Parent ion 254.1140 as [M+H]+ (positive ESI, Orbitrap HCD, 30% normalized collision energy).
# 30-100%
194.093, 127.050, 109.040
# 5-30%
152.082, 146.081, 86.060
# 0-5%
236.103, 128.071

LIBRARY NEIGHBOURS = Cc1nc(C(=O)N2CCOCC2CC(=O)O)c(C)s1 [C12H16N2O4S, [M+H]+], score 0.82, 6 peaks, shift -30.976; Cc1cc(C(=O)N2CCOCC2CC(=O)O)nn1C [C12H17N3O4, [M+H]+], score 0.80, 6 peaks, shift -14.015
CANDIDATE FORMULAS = C11H15N3O4 (+1.8 ppm), C8H16FN3O5 (-2.7 ppm), C12H11N7 (-3.4 ppm), C9H20NO5P (-4.7 ppm); 7 CHNOPSFCl formulas within 5 ppm
FORMULA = C11H15N3O4
SMILES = Cc1cn[nH]c1C(=O)N1CCOCC1CC(=O)O
